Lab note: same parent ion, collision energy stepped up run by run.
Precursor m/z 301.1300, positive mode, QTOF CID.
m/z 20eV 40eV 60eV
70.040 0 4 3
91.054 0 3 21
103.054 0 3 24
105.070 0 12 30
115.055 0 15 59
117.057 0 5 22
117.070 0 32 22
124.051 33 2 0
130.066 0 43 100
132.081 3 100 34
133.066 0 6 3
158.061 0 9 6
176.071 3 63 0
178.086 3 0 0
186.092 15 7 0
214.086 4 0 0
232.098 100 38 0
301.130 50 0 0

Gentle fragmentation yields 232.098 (C13H14NO3+) as the main ion, while stronger fragmentation makes 130.066 (C9H8N+) the main ion.
- What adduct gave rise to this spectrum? [M+H]+
- Formula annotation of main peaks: 232.098 C13H14NO3+, 186.092 C12H12NO+, 176.071 C10H10NO2+, 132.081 C9H10N+, 130.066 C9H8N+, 124.051 C5H6N3O+, 117.070 C9H9+, 117.057 C8H7N+
- Elemental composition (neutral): C15H16N4O3
- Annotation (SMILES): O=C(O)C1CN(C(=O)CCn2cncn2)Cc2ccccc21
